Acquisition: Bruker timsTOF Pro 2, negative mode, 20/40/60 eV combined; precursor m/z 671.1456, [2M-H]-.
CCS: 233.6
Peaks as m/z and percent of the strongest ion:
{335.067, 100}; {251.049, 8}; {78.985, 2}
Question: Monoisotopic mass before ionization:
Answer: 336.0755
Question: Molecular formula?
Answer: C13H15F3N2O3S
Question: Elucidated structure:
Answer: CS(=O)(=O)N1CCc2c(cccc2NC(=O)CC(F)(F)F)C1
